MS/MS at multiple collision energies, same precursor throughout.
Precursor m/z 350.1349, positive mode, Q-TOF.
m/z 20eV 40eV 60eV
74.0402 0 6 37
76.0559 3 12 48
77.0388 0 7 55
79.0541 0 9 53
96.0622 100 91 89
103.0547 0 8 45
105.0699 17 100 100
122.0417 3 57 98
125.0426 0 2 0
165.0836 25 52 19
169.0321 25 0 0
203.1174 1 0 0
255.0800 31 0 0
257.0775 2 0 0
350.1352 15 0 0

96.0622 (C3H8F2N+) is most intense at low collision energy but is overtaken by 105.0699 (C8H9+) at high collision energy.
adduct	[M+H]+
fragments	255.0800 C11H15N2O3S+; 169.0321 C8H9O2S+; 165.0836 C6H11F2N2O+; 122.0417 C4H6F2NO+; 105.0699 C8H9+; 103.0547 C8H7+; 96.0622 C3H8F2N+; 77.0388 C6H5+
formula	C14H21F2N3O3S
smiles	Cc1ccc(C)c(S(=O)(=O)NCCNC(=O)N(C)CC(F)F)c1
